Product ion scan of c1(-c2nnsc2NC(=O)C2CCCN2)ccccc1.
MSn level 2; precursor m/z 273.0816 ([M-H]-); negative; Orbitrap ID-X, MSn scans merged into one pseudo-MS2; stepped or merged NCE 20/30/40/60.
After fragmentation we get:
**30-100%** 147.0148, 176.0286 [C8H6N3S-], 216.0362 [C11H8N2OS-], 273.0807 [C13H13N4OS-]
**5-30%** 41.9984 [CNO-], 57.9756, 115.0428, 245.0751 [C13H13N2OS-]
**0-5%** 176.0178, 215.0285 [C11H7N2OS-]
